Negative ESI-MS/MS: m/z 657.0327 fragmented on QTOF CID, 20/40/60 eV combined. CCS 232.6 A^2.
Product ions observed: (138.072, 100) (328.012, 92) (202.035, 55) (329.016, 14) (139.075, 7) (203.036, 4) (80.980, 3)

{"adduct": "[2M-H]-", "neutral_mass": "329.0192", "formula": "C13H12FNO4S2", "precursor_ion": "C26H23F2N2O8S4-", "smiles": "CCN(c1cccc(F)c1)S(=O)(=O)c1cc(C(=O)O)cs1"}
